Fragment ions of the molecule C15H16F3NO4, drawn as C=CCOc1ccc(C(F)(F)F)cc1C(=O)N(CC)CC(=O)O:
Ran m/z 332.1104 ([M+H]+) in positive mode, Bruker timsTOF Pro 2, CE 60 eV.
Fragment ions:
mz	I(rel)
83.0288	8
109.0448	10
113.0199	24
115.0543	12
127.0363	7
131.0497	9
132.0564	8
133.0457	95
145.0266	78
145.0449	13
151.0360	5
153.0512	24
159.0422	7
161.0217	100
163.0356	7
164.0438	16
173.0223	26
181.0468	9
189.0173	44
201.0152	8
